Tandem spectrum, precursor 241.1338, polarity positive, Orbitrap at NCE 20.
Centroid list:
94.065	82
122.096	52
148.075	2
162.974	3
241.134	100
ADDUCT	[M+H]+
NEUTRAL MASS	240.1263
PRECURSOR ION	C15H17N2O+
FRAGMENTS	122.096 C8H12N+; 94.065 C6H8N+
FORMULA	C15H16N2O
RDBE	9
CLASS	N-phenylureas
GROUPS	urea, benzene ring
NAME	INH14
SMILES	CCc1ccc(NC(=O)Nc2ccccc2)cc1
